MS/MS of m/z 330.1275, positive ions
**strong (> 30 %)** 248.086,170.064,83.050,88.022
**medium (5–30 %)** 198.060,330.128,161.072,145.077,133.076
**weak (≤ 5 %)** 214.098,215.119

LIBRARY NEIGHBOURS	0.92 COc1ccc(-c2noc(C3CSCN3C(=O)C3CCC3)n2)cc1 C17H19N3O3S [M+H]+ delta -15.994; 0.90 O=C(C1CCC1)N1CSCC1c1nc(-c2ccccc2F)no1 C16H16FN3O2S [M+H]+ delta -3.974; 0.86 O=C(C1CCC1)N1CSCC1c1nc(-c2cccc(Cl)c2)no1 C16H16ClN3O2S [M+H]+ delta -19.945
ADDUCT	[M+H]+
FORMULA	C17H19N3O2S
SMILES	Cc1ccc(-c2noc(C3CSCN3C(=O)C3CCC3)n2)cc1
INSTRUMENT	Bruker timsTOF Pro 2
COLLISION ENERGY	20 eV
CCS	178.2
